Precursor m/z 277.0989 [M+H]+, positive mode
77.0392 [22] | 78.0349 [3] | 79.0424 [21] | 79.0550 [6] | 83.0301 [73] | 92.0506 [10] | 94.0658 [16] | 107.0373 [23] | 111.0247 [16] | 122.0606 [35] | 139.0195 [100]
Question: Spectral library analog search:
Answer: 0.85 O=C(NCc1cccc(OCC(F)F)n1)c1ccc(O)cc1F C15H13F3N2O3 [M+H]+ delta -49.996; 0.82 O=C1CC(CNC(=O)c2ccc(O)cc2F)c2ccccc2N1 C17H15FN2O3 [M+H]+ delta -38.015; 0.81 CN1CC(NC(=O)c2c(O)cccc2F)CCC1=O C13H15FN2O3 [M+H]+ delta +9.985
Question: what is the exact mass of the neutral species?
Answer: 276.0910
Question: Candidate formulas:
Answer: C14H13FN2O3 (+2.2 ppm), C9H14ClFN6O (+5.3 ppm), C17H12N2O2 (+6.3 ppm), C14H13F5 (-7.7 ppm); 37 CHNOPSFCl formulas within 10 ppm
Question: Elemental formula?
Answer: C14H13FN2O3
Question: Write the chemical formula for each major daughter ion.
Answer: 139.0195 C7H4FO2+; 122.0606 C7H8NO+; 111.0247 C6H4FO+; 83.0301 C5H4F+
Question: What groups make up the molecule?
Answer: amide; phenol; methoxy; benzene ring; pyridine; aryl fluoride
Question: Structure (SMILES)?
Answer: COc1cccc(CNC(=O)c2c(O)cccc2F)n1
Question: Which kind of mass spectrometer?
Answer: Bruker timsTOF Pro 2
Question: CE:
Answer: 60 eV
Question: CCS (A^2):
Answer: 159.0
